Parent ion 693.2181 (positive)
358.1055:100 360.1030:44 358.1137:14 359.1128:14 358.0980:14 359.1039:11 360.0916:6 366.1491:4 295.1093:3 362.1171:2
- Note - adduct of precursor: [2M+Na]+
- Calculate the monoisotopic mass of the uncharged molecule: 335.1149
- Formula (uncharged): C15H18ClN5O2
- Instrument: Bruker timsTOF Pro 2
- CE: 20 eV
- CCS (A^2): 245.4
